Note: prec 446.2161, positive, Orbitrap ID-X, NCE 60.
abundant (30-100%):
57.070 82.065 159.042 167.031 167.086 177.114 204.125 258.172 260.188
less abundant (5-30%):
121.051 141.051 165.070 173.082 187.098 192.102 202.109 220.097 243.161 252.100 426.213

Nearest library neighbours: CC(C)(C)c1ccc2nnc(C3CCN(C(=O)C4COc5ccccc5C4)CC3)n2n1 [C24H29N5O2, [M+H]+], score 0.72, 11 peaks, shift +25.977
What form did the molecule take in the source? [M+H]+
Monoisotopic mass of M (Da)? 445.2089
Write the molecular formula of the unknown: C23H26F3N5O
Any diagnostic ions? 57.070 = butyl cation
Structure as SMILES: CC(C)(C)c1ccc2nnc(C3CCN(C(=O)Cc4cccc(C(F)(F)F)c4)CC3)n2n1
